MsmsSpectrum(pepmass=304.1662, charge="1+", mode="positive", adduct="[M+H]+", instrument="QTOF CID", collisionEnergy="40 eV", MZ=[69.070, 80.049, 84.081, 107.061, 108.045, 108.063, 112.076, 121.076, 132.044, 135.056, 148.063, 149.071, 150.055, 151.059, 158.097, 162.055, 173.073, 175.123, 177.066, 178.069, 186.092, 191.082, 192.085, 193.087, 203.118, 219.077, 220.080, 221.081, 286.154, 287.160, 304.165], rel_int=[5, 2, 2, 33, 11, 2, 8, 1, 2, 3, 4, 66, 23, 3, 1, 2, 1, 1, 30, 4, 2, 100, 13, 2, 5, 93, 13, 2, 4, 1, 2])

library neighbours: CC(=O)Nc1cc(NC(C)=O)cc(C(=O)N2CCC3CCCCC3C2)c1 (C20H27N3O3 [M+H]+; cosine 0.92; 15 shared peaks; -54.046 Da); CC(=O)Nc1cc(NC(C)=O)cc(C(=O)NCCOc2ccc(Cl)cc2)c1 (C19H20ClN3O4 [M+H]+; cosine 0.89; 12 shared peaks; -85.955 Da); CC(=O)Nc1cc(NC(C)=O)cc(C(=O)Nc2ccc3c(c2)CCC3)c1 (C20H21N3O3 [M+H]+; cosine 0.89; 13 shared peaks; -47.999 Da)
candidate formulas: C11H24F3N3OS (-1.0 ppm), C13H22FN3O4 (-1.7 ppm), C16H21N3O3 (+2.1 ppm), C14H26NO4P (-3.4 ppm), C11H21F4N3O2 (+6.4 ppm); 20 CHNOPSFCl formulas within 10 ppm
formula: C16H21N3O3
precursor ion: C16H22N3O3+
fragments: 219.077 C11H11N2O3+, 191.082 C10H11N2O2+, 149.071 C8H9N2O+
groups: amide, benzene ring, piperidine
smiles: CC(=O)Nc1cc(NC(C)=O)cc(C(=O)N2CCCCC2)c1
